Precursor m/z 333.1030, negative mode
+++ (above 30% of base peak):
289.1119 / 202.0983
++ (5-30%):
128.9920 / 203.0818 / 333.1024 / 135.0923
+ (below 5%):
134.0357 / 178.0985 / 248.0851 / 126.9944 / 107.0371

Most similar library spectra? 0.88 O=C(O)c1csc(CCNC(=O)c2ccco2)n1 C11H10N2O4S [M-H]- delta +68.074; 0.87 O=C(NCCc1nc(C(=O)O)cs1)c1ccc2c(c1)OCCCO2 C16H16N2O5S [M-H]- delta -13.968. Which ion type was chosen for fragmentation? [M-H]-. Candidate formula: C15H18N4O3S. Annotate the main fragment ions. 289.1119 C14H17N4OS-; 135.0923 C8H11N2-; 134.0357 C6H4N3O-. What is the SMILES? c1(C(=O)NCCc2nc(C(=O)O)cs2)ccn(C2CCCC2)n1. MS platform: Bruker timsTOF Pro 2. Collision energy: stepped 20/40/60 eV. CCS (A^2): 202.1.
